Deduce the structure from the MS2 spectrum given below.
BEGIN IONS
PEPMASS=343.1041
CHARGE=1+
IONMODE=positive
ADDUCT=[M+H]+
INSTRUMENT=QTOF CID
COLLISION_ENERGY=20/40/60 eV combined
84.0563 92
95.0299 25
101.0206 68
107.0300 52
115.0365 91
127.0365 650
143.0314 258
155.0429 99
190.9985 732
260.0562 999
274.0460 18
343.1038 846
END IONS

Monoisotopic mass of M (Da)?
342.0962
What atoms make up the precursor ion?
C14H17F2N4O2S+
Determine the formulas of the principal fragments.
260.0562 C11H12F2NO2S+, 190.9985 C7H5F2O2S+, 127.0365 C7H5F2+, 115.0365 C6H5F2+, 84.0563 C3H6N3+
Fragment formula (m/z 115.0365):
C6H5F2+
The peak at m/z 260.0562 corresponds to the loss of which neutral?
C3H5N3
Which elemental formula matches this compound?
C14H16F2N4O2S
Compute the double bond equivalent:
8
Structural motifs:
sulfonamide; benzene ring; pyrrolidine; aryl fluoride
Connectivity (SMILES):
C1CCN(S(=O)(=O)c2cc(F)c(C)cc2F)C1c1nncn1C
